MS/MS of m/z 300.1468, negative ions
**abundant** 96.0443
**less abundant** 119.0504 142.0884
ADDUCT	[M-H]-
FORMULA	C15H19N5O2
PRECURSOR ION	C15H18N5O2-
FRAGMENTS	142.0884 C7H12NO2-; 119.0504 C8H7O-; 96.0443 C5H6NO-
SMILES	C(NC(=O)C1CC(OCC)C1)c1ccc(-c2nnn[nH]2)cc1
INSTRUMENT	Bruker timsTOF Pro 2
COLLISION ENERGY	60 eV
CCS	200.2
